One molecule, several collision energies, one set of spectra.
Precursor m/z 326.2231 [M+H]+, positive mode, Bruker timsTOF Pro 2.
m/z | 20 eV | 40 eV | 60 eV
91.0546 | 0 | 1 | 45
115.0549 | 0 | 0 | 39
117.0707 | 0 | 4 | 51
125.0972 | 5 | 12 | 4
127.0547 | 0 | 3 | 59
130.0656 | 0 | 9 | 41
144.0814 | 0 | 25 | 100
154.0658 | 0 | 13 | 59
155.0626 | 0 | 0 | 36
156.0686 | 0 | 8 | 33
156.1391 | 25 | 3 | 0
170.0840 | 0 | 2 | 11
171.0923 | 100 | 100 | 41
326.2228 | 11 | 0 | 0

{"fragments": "171.0923 C11H11N2+, 170.0840 C11H10N2+, 156.1391 C9H18NO+, 156.0686 C10H8N2+, 155.0626 C10H7N2+, 154.0658 C11H8N+, 125.0972 C8H13O+, 91.0546 C7H7+", "formula": "C20H27N3O", "smiles": "Cc1cccc(-c2[nH]ncc2CN(C)C2C3CCOC3C2(C)C)c1", "name": "N,7,7-trimethyl-N-{[5-(3-methylphenyl)-1H-pyrazol-4-yl]methyl}-2-oxabicyclo[3.2.0]heptan-6-amine"}
